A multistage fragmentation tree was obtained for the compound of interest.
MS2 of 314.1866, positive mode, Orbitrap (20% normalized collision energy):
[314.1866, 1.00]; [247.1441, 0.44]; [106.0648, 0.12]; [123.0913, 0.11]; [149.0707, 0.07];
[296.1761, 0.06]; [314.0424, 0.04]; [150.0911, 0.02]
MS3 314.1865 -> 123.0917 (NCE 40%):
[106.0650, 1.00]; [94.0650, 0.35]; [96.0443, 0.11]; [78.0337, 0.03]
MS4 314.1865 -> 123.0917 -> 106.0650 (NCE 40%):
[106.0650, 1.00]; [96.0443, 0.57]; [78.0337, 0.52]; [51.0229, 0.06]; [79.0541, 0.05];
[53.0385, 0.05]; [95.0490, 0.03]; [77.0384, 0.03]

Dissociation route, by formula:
C18H24N3O2+ -(C11H13NO2)-> C7H11N2+ -(H3N)-> C7H8N+
1. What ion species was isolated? [M+H]+
2. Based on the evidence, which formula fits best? C18H23N3O2
3. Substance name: EiM08-39196
4. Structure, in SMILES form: O=C(CC1(n2cccc2)CCOCC1)NCCc1ccccn1
